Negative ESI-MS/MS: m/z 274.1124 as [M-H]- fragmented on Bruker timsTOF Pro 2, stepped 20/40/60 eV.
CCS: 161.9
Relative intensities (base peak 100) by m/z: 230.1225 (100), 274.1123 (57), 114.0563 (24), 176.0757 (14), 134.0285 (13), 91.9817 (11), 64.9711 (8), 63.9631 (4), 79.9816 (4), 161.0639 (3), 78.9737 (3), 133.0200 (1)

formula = C12H21NO4S
groups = carboxylic acid, sulfonamide, pyrrolidine
smiles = O=C(O)C1CCN(S(=O)(=O)CC2CCCCC2)C1
